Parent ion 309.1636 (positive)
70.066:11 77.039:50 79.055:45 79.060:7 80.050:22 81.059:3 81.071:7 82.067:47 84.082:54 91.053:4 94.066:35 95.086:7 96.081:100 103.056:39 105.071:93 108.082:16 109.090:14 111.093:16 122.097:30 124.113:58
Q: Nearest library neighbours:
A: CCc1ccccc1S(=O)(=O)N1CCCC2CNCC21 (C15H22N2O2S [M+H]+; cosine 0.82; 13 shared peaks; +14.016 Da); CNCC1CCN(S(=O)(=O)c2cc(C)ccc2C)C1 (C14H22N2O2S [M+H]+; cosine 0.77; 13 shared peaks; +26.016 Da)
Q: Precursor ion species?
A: [M+H]+
Q: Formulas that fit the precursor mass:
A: C16H21F5 (-0.1 ppm), C16H24N2O2S (+1.5 ppm), C14H26FO4P (+3.4 ppm), C18H25ClO2 (+6.5 ppm), C14H23F3N2S (+9.5 ppm); 27 CHNOPSFCl formulas within 10 ppm
Q: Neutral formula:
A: C16H24N2O2S
Q: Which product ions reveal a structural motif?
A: 84.082 = tetrahydropyridinium (piperidine type); 77.039 = phenyl
Q: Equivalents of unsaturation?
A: 6
Q: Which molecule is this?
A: N-(1-cyclopropylpiperidin-4-yl)-2-phenylethane-1-sulfonamide
Q: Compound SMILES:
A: O=S(=O)(CCc1ccccc1)NC1CCN(C2CC2)CC1
Q: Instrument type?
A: Bruker timsTOF Pro 2
Q: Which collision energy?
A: 60 eV
Q: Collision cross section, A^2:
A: 167.6
